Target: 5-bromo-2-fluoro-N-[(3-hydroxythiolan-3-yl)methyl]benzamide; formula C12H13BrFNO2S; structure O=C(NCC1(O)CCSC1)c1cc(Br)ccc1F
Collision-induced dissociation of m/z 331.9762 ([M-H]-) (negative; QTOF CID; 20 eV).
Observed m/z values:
strong (>30%): 158.028 311.970 331.976
medium (5-30%): 172.939 172.944
weak (<5%): 170.944
CCS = 165.1
